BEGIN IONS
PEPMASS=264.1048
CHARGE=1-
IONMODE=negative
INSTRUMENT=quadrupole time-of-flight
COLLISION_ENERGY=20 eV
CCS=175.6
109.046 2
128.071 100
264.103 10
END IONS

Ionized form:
[M-H]-
Candidate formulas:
C14H16FNO3 (+2.5 ppm), C12H18F3NS (+3.3 ppm), C8H17FN5O2P (+6.4 ppm); 16 CHNOPSFCl formulas within 10 ppm
Which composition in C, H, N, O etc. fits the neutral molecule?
C14H16FNO3
Which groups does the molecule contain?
carboxylic acid; amide; benzene ring; pyrrolidine; aryl fluoride
Putative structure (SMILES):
CC1(C(=O)O)CCN(C(=O)Cc2cccc(F)c2)C1
Chemical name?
1-[2-(3-fluorophenyl)acetyl]-3-methylpyrrolidine-3-carboxylic acid
